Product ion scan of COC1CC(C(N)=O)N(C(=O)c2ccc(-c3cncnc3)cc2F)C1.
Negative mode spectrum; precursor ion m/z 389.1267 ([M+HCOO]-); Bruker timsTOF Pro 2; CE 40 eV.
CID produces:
170.073:3 196.052:21 220.088:42 222.067:25 223.064:8 224.048:9 247.098:4 248.082:13 263.092:11 280.107:11 291.089:100 323.116:38
CCS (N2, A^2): 198.9
